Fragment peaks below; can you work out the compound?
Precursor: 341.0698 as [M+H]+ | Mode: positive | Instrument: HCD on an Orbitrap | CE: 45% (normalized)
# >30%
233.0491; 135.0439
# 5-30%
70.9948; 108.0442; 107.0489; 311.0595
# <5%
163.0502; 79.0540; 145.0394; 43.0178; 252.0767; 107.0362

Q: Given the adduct [M+H]+, what is the neutral mass? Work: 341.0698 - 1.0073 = 340.0625 Da.
5 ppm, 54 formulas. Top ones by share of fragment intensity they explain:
C12H16F3N2O2PS +0.9 ppm, 100%
C11H13ClN8OS +1.1 ppm, 100%
C16H12N4O3S -1.4 ppm, 100%
C10H13N8O2PS +1.6 ppm, 100%
C8H14ClFN8O2S -2.3 ppm, 98%
Rather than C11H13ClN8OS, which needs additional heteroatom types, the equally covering C16H12N4O3S is selected (-1.4 ppm, RDBE 13).
Key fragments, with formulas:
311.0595 C15H11N4O2S+, loss of formaldehyde (CH2O)
233.0491 C10H9N4OS+, loss of C6H4O2
135.0439 C8H7O2+, loss of C8H6N4OS
107.0489 C7H7O+, loss of C9H6N4O2S
79.0540 C6H7+, loss of C10H6N4O3S
Bond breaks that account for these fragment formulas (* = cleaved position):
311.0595 *c1ccccc1OC(*)c1nn2c(-c3ccoc3C)nnc2s1
233.0491 *CC(*)c1nn2c(-c3ccoc3C)nnc2s1
135.0439 *C1COc2ccccc2O1
107.0489 *COc1ccccc1*
The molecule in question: 6-(2,3-dihydro-1,4-benzodioxin-2-yl)-3-(2-methyl-3-furyl)[1,2,4]triazolo[3,4-b][1,3,4]thiadiazole (C16H12N4O3S), SMILES Cc1occc1-c1nnc2sc(C3COc4ccccc4O3)nn12.
